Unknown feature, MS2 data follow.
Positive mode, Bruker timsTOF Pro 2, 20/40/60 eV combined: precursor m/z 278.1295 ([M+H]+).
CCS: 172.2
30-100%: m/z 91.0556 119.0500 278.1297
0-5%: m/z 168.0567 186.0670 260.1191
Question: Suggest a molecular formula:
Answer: C17H15N3O
Question: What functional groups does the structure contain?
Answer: amide, benzene ring, pyrazole
Question: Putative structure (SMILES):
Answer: Cc1ccccc1C(=O)Nc1c[nH]nc1-c1ccccc1
